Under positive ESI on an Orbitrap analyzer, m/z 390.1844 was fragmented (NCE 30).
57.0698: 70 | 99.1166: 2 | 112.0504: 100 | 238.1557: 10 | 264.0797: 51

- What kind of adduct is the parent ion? [M+H]+
- Neutral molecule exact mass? 389.1762
- Molecular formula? C17H25F2N3O5
- formula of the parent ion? C17H26F2N3O5+
- Major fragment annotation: 264.0797 C9H12F2N3O4+; 112.0504 C4H6N3O+; 57.0698 C4H9+
- Which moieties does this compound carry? amide, alcohol, pyrimidine
- What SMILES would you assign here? FC1(F)C(O)C(CO)OC1n1ccc(NC(=O)C(CCC)CCC)nc1=O
